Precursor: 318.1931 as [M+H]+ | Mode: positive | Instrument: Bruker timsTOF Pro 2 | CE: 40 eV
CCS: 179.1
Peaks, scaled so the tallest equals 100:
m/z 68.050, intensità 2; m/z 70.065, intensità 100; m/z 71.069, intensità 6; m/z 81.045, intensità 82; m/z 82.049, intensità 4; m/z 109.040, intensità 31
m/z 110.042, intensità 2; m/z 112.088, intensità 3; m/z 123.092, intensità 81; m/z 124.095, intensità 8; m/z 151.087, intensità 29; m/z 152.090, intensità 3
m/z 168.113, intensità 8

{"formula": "C16H23N5O2", "smiles": "CCc1nc(C2CCCN2C(=O)Cc2ccn(C(C)C)n2)no1"}
